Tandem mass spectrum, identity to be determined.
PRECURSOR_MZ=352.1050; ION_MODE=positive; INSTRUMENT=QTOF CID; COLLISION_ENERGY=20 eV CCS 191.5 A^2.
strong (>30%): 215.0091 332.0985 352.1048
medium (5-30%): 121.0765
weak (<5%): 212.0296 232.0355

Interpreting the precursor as [M+H]+ gives M = 352.1050 - 1.0073, i.e. 351.0977 Da.
Formula: C15H15F2N5OS, +3.4 ppm, RDBE 10 (one of 92 candidates at 10 ppm).
Key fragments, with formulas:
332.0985 C15H15FN5OS+, loss of hydrogen fluoride (FH)
215.0091 C8H5F2N2OS+, loss of C7H11N3
121.0765 C7H9N2+, loss of C8H7F2N3OS
Parts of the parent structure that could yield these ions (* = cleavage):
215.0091 *C(=O)c1cc2c(C(F)F)nn(C)c2s1
121.0765 *C1CCc2[nH]ncc2C1
Candidate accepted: Cn1nc(C(F)F)c2cc(C(=O)NC3CCc4[nH]ncc4C3)sc21, C15H15F2N5OS.
